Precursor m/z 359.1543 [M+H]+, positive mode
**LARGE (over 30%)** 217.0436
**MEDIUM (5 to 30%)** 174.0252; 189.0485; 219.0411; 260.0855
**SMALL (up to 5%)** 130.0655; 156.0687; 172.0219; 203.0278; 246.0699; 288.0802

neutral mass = 358.1463
candidate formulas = C26H18N2 (+0.1 ppm), C18H22N4O2S (+1.9 ppm), C16H27N2O3PS (-2.7 ppm); 78 CHNOPSFCl formulas within 10 ppm
formula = C18H22N4O2S
fragments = 217.0436 C11H9N2OS+, 189.0485 C10H9N2S+, 174.0252 C9H6N2S+
smiles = n1(-c2cccc(C(=O)N(C)CC(=O)N3CCCC3)c2)ccnc1SC
instrument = Bruker timsTOF Pro 2
collision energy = 40 eV
ccs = 190.4
